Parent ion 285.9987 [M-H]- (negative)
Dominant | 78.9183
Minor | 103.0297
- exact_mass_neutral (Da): 287.0058
- Anyone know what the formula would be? C13H10BrN3
- Name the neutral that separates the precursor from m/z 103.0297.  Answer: C7H6BrN
- Tentative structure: N#Cc1ccc(NCc2cccc(Br)c2)cn1
- Which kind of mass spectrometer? Orbitrap ID-X
- CE: 60% (normalized)
